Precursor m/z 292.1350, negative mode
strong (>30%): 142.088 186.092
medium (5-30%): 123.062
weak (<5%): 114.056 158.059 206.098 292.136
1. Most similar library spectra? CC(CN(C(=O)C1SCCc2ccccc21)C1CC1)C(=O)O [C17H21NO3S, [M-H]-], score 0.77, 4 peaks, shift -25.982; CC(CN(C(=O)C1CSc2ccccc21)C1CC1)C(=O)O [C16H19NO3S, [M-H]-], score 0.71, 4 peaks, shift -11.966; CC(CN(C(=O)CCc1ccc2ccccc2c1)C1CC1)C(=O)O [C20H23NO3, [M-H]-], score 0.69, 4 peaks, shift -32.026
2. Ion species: [M-H]-
3. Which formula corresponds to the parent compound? C16H20FNO3
4. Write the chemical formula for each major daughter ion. 186.092 C12H12NO-; 142.088 C7H12NO2-; 123.062 C8H8F-
5. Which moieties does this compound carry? carboxylic acid; amide; benzene ring; aryl fluoride
6. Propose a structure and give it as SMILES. CC(CN(C(=O)C(C)c1ccccc1F)C1CC1)C(=O)O
7. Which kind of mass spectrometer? Bruker timsTOF Pro 2
8. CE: 20 eV
9. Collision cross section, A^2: 178.6
